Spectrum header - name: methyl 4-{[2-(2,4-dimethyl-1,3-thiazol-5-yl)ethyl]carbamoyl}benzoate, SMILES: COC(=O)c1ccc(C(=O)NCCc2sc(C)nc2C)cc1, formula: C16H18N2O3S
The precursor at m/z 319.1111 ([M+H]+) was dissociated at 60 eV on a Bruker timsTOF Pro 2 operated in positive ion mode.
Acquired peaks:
140.0533:999[C7H10NS+] 126.0377:756[C6H8NS+] 127.0454:616[C6H9NS+] 103.0181:550[C7H3O+] 135.0444:508[C8H7O2+] 99.0265:506 65.0390:381 120.0209:320[C7H4O2+] 75.0234:296[C6H3+] 77.0389:214[C6H5+] 119.0129:207[C7H3O2+] 97.0111:180[C5H5S+]
